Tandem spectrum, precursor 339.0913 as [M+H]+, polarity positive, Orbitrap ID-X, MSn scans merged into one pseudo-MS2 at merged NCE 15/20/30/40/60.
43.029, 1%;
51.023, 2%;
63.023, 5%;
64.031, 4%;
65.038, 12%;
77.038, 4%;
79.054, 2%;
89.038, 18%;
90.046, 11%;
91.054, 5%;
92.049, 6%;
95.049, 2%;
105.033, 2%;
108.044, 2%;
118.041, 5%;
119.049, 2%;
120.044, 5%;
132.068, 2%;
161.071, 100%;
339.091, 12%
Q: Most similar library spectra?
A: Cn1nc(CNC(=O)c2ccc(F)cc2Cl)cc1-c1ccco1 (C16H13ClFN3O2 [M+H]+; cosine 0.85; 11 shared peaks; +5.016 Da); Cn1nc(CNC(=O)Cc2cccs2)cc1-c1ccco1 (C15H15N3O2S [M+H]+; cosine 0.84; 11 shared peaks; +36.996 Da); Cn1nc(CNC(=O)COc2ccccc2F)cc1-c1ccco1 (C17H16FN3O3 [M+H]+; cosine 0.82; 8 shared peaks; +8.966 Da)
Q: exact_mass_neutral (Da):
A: 338.0837
Q: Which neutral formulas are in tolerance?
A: C10H19F4N2O2PS (-0.2 ppm), C17H11F5N2 (-0.6 ppm), C17H14N4O2S (+0.8 ppm), C10H17F3O9 (+4.6 ppm), C7H21ClFN6O2PS (-4.9 ppm); 49 CHNOPSFCl formulas within 5 ppm
Q: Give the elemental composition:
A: C17H14N4O2S
Q: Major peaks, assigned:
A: 161.071 C9H9N2O+, 77.038 C6H5+
Q: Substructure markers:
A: 77.038 = phenyl
Q: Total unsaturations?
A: 13
Q: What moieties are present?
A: amide; benzene ring; furan; pyrazole; thiazole
Q: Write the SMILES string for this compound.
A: Cn1nc(CNC(=O)c2nc3ccccc3s2)cc1-c1ccco1
